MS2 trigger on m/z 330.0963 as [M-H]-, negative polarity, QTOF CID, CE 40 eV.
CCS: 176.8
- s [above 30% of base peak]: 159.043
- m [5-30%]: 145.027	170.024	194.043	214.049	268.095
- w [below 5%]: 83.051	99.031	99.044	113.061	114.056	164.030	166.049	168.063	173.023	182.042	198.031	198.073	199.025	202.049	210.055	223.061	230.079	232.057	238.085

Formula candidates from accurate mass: C15H16F3NO4 (+1.3 ppm), C14H14FN7S (+6.1 ppm), C10H23ClN3O5P (-8.5 ppm), C10H14F5N5O2 (-9.6 ppm); 63 CHNOPSFCl formulas within 10 ppm. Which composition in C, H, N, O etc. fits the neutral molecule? C15H16F3NO4. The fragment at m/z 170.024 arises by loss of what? C5H11F3O2. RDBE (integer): 7. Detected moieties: carboxylic acid, amide, benzene ring, trifluoromethyl. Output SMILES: O=C(O)CN(Cc1ccc(C(F)(F)F)cc1)C(=O)C1CCCO1.
